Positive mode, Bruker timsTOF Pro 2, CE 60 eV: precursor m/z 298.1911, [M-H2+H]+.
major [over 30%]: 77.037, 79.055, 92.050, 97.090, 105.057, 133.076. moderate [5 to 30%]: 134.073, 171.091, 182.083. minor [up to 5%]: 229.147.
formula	C18H25N3O
fragments	133.076 C8H9N2+; 97.090 C6H11N+; 92.050 C6H6N+
diagnostic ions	77.037 = phenyl
groups	alcohol; tertiary amine; benzene ring; pyrrolidine; imidazole
smiles	C=CCCC(O)CN1CCCC1c1nc2ccccc2n1C
name	1-[2-(1-methyl-1H-1,3-benzodiazol-2-yl)pyrrolidin-1-yl]hex-5-en-2-ol
